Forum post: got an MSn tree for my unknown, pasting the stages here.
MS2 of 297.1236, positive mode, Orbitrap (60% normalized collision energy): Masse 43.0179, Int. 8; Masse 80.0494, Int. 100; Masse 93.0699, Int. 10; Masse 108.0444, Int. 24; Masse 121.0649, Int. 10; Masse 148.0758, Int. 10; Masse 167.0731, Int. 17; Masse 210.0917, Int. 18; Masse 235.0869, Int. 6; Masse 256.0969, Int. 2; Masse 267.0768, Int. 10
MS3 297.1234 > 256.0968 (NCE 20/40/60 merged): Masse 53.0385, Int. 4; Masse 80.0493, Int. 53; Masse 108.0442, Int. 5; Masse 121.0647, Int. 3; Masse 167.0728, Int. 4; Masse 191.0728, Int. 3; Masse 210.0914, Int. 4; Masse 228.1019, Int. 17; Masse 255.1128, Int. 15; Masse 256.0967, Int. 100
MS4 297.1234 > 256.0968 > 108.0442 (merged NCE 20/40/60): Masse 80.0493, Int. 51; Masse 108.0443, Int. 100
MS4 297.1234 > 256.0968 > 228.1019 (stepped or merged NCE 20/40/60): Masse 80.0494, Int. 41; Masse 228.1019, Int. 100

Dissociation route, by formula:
C17H17N2O3+ -(C2H3N)-> C15H14NO3+ -(C9H8O2)-> C6H6NO+
C17H17N2O3+ -(C2H3N)-> C15H14NO3+ -(CO)-> C14H14NO2+
{"adduct": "[M+H]+", "formula": "C17H16N2O3", "smiles": "Cc1noc(C)c1-c1cc(O)cc(C(O)c2cccnc2)c1", "name": "OXFBD04"}
